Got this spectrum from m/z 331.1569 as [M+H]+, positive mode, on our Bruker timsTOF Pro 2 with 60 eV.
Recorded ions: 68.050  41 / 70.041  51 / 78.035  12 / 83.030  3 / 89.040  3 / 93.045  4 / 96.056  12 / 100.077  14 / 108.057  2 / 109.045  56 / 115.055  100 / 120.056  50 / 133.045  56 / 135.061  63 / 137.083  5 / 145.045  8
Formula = C17H19FN4O2
Smiles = COC1CC(c2ncn[nH]2)N(C(=O)CC=Cc2ccccc2F)C1
Name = 4-(2-fluorophenyl)-1-[(2S,4R)-4-methoxy-2-(1H-1,2,4-triazol-5-yl)pyrrolidin-1-yl]but-3-en-1-one
